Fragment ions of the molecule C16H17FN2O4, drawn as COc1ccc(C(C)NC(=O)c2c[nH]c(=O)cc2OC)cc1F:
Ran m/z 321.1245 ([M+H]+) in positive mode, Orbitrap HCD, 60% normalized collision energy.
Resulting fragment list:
Strong: 137.034 [C6H5N2O2+] | Medium: 169.061 [C7H9N2O3+] / 153.071 [C9H10FO+] / 152.034 [C7H6NO3+] / 138.047 [C8H7FO+] / 126.055 [C6H8NO2+] / 124.039 [C6H6NO2+] / 108.044 [C6H6NO+] / 103.054 [C8H7+] / 94.029 [C5H4NO+] / 92.013 [C5H2NO+] / 70.029 [C3H4NO+] | Weak: 151.050 [C7H7N2O2+] / 121.045 [C8H6F+] / 100.039
